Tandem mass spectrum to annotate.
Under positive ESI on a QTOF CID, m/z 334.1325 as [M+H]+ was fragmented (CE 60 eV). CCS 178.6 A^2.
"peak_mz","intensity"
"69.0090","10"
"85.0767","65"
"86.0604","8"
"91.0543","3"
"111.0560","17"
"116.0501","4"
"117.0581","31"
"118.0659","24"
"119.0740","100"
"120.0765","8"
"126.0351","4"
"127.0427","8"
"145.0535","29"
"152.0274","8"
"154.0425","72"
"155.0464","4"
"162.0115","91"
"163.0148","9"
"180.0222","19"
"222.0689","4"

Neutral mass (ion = [M+H]+): 334.1325 - 1.0073 = 333.1252 Da.
Formula: C17H20ClN3O2, +2.5 ppm, RDBE 9 (one of 59 candidates at 10 ppm).
Diagnostic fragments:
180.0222 C9H7ClNO+, loss of C8H14N2O
162.0115 C9H5ClN+, loss of C8H16N2O2
154.0425 C8H9ClN+, loss of C9H12N2O2
119.0740 C8H9N+, loss of C9H12ClN2O2
118.0659 C8H8N+, loss of C9H13ClN2O2
117.0581 C8H7N+, loss of C9H14ClN2O2
111.0560 C5H7N2O+, loss of C12H14ClNO
85.0767 C4H9N2+, loss of C13H12ClNO2
69.0090 C2HN2O+, loss of C15H20ClNO
Hence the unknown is O=C(CCCc1nc(CCC)no1)N1CCc2ccc(Cl)cc21, corresponding to C17H20ClN3O2.
